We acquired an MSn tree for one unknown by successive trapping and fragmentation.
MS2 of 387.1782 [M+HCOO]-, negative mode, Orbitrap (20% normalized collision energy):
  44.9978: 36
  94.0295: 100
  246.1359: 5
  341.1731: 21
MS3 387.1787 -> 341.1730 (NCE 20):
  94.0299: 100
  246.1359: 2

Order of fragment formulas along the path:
C18H23N6O4- -(CH2O2)-> C17H21N6O2-
{"formula": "C17H22N6O2", "smiles": "Cc1nc2n(n1)CC(NC(=O)N1CCC(Oc3ccncc3)C1)CC2"}
